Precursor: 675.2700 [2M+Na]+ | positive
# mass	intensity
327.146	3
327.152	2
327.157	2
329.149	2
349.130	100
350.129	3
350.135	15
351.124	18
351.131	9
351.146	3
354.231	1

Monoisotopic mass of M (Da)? 326.1397. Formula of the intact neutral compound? C16H23ClN2O3. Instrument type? Bruker timsTOF Pro 2. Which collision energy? 20 eV. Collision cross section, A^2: 260.7.
